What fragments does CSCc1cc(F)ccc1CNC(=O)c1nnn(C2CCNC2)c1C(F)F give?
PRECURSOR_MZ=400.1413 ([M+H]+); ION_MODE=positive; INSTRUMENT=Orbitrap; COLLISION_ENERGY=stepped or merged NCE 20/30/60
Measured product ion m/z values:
strong (>30%): 123.060 169.048
medium (5-30%): 70.065 82.065 187.068 322.122
weak (<5%): 68.049 400.141
